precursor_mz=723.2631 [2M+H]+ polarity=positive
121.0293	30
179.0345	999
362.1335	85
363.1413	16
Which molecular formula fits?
C17H19N3O6
Annotated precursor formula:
C34H39N6O12+
From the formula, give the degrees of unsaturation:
10
What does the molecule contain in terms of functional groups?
carboxylic acid; amide; imide; urea; benzene ring; piperazine
Inferred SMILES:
CCN1C(=O)C2CN(C(=O)c3ccc(OCC(=O)O)cc3)CCN2C1=O
MS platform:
Bruker timsTOF Pro 2
Energy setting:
60 eV
Collision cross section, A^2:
264.4
